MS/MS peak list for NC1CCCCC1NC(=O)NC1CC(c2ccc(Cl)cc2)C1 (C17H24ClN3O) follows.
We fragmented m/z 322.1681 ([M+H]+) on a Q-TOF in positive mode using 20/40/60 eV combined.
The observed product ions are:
abundant [30-100%]: 81.0708 [C6H9+] 98.0971 [C6H12N+] 115.1237 [C6H15N2+]. less abundant [5-30%]: 79.0553 [C6H7+] 129.0705 [C10H9+] 130.0782 [C10H10+] 141.1031 [C7H13N2O+] 165.0473 [C10H10Cl+] 305.1423 [C17H22ClN2O+] 322.1688 [C17H25ClN3O+]. low abundance [0-5%]: 115.0549 [C9H7+] 125.0161 [C7H6Cl+] 182.0744 [C10H13ClN+].
